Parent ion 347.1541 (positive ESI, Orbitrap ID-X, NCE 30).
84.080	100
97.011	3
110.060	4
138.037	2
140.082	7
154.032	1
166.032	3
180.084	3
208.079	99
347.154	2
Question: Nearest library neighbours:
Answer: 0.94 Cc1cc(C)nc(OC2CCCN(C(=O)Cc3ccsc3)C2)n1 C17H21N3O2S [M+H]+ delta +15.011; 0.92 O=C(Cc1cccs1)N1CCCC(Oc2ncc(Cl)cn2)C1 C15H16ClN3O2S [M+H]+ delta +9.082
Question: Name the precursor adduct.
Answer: [M+H]+
Question: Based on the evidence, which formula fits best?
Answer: C17H22N4O2S
Question: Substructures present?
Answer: amide; piperidine; thiophene
Question: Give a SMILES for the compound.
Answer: CN(C)c1nccnc1OC1CCCN(C(=O)Cc2cccs2)C1
